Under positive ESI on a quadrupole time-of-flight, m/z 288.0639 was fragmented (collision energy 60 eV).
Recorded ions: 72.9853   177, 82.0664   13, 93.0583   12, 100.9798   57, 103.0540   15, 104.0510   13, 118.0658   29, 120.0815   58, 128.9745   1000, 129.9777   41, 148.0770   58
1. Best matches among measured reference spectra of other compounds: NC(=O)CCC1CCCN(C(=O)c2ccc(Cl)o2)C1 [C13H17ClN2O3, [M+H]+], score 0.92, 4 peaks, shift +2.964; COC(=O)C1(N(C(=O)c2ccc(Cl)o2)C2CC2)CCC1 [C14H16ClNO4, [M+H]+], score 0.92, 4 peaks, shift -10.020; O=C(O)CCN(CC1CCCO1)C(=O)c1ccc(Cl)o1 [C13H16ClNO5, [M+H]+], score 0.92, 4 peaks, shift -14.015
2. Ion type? [M+H]+
3. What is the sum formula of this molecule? C12H14ClNO5
4. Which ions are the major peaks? 128.9745 C5H2ClO2+, 100.9798 C4H2ClO+, 72.9853 C3H2Cl+
5. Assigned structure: COCC1(C(=O)O)CCCN1C(=O)c1ccc(Cl)o1
